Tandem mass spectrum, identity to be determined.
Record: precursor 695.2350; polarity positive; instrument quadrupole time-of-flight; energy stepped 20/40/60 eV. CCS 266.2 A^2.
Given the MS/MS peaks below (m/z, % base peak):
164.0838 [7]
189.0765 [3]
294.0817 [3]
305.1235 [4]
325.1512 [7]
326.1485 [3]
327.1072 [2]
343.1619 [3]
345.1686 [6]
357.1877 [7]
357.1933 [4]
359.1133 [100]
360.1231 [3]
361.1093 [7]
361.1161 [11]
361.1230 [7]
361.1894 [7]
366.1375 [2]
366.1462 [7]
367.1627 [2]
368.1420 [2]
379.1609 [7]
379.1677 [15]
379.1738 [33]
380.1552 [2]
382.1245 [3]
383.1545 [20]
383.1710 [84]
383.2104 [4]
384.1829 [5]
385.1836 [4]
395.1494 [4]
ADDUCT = [2M+Na]+
FORMULA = C17H21ClN2O3
SMILES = c1ccc(Cl)cc1C1CN(C(=O)C2CCC(=O)N2)C(C)(C)CO1
